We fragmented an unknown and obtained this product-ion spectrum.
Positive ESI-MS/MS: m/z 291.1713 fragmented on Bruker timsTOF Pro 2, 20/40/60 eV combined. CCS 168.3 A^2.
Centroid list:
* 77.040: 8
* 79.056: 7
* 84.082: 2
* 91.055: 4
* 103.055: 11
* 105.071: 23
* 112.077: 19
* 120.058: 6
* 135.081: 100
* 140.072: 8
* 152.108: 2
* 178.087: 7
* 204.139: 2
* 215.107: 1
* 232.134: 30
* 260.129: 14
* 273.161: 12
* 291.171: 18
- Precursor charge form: [M+H]+
- Which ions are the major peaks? 260.129 C15H18NO3+, 232.134 C14H18NO2+, 135.081 C9H11O+, 112.077 C6H10NO+, 105.071 C8H9+
- Identify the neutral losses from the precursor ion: CH5N (methylamine) to 260.129
- What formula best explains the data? C16H22N2O3
- Annotated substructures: amide; methoxy; benzene ring
- Can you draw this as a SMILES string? CNC(=O)C1(C(=O)NCCc2ccc(OC)cc2)CCC1
